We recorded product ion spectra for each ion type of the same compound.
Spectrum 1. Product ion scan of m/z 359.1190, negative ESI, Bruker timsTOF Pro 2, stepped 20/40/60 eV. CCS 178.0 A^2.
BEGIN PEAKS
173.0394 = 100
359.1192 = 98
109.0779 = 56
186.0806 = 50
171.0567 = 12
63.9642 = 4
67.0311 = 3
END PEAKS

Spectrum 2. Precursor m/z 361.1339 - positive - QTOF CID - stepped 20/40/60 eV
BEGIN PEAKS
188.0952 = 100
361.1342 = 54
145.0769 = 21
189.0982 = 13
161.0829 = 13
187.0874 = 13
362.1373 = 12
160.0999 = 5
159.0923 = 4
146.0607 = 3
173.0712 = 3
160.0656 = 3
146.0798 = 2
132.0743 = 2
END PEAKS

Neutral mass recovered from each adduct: 360.1263 from 359.1190 as [M-H]-, 360.1266 from 361.1339 as [M+H]+.
Molecular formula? C17H20N4O3S
Base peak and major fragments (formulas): from the [M+H]+ precursor, 188.0952 C11H12N2O+; 187.0874 C11H11N2O+; 160.0999 C10H12N2+; 159.0923 C10H11N2+; 145.0769 C9H9N2+
Identify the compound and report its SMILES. CCc1cc(=O)c2cc(NS(=O)(=O)c3cn(C(C)C)cn3)ccc2[nH]1
